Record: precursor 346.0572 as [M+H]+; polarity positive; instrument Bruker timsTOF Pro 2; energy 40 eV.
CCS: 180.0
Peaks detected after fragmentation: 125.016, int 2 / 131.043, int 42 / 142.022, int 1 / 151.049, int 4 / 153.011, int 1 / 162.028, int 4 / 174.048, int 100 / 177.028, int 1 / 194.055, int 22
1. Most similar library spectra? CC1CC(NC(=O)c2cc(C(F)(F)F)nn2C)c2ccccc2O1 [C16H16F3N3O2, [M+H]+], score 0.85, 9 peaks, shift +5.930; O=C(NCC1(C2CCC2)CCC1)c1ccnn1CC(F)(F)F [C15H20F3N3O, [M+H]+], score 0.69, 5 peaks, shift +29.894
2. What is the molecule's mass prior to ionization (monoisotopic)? 345.0492
3. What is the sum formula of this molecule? C14H11ClF3N3O2
4. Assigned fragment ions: 162.028 C5H3F3N3+, 151.049 C5H6F3N2+
5. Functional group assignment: amide, benzene ring, pyrazole, trifluoromethyl, aryl chloride
6. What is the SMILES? N(C(=O)c1cc(C(F)(F)F)nn1C)C1COc2c(Cl)cccc21
7. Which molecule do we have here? N-(7-chloro-2,3-dihydro-1-benzofuran-3-yl)-1-methyl-3-(trifluoromethyl)-1H-pyrazole-5-carboxamide
